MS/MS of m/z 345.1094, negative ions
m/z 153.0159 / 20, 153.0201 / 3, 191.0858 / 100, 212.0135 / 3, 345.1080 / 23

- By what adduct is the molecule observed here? [M-H]-
- Formula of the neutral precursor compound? C15H20F2N2O3S
- Which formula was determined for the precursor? C15H19F2N2O3S-
- Detected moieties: amide, sulfonamide, benzene ring, piperidine, aryl fluoride
- What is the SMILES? CS(=O)(=O)NCC1CCCN(C(=O)Cc2cc(F)ccc2F)C1
- Can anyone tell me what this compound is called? N-({1-[2-(2,5-difluorophenyl)acetyl]piperidin-3-yl}methyl)methanesulfonamide
- Instrument: Bruker timsTOF Pro 2
- Collision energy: 20 eV
- Collision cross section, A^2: 188.0
